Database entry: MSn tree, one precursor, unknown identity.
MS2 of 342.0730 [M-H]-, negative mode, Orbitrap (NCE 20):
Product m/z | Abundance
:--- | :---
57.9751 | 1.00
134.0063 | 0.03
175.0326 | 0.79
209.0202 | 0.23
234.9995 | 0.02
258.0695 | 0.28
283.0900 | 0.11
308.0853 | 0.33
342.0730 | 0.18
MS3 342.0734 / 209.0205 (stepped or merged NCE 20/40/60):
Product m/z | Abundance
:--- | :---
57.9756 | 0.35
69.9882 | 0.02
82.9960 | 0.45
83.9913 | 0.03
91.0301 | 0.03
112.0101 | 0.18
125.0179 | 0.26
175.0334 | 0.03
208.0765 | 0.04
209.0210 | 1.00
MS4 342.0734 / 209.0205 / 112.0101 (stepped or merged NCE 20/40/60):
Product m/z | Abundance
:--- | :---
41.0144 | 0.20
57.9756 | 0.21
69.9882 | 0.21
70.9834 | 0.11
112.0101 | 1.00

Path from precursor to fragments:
C17H16N3OS2-, minus C8H7NO gives C9H9N2S2-, minus C5H5S gives C4H4N2S-
1. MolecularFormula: C17H17N3OS2
2. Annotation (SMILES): CC1=C(C(=O)Nc2ccccc2C)C(c2cccs2)NC(=S)N1
